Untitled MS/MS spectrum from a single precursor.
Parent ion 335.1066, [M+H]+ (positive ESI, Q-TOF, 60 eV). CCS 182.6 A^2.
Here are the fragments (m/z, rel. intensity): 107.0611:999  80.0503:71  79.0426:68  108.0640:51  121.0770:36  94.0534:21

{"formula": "C16H18N2O4S", "smiles": "CCOC(=O)c1ccc(S(=O)(=O)N(CC)c2ccncc2)cc1"}
